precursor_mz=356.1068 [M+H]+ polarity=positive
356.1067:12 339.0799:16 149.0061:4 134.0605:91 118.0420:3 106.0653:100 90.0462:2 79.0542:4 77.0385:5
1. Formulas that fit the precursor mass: C18H14F5NO (-0.1 ppm), C18H17N3O3S (+1.3 ppm), C15H24ClF2NS2 (-3.2 ppm), C12H18N7O2PS (+4.2 ppm); 93 CHNOPSFCl formulas within 10 ppm
2. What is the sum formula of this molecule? C18H17N3O3S
3. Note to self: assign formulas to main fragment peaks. 339.0799 C18H15N2O3S+; 149.0061 C8H5OS+; 134.0605 C8H8NO+; 106.0653 C7H8N+; 79.0542 C6H7+; 77.0385 C6H5+
4. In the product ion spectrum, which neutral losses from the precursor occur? H3N (ammonia) to 339.0799
5. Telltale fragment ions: 77.0385 = phenyl
6. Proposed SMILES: c1(SCc2ccc(C(N)=O)cc2)nnc(-c2ccccc2OCC)o1
7. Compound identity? 4-({[5-(2-ethoxyphenyl)-1,3,4-oxadiazol-2-yl]sulfanyl}methyl)benzamide
8. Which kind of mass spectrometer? Bruker timsTOF Pro 2
9. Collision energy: stepped 20/40/60 eV
10. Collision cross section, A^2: 174.2
